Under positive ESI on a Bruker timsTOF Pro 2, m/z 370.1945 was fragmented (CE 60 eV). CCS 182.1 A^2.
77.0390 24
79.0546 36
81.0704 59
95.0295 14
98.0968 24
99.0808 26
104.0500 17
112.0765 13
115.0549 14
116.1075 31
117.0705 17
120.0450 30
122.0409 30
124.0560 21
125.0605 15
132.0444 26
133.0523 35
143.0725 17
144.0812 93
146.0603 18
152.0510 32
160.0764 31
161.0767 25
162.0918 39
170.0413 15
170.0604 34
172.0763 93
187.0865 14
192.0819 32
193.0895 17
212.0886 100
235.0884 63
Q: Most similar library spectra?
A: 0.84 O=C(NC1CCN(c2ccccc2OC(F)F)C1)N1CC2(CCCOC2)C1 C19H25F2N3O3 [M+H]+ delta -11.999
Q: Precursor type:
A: [M+H]+
Q: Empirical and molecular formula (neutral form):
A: C18H25F2N3O3
Q: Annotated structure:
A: CC1CCN(C(=O)NC2CCN(c3ccccc3OC(F)F)C2)C1CO
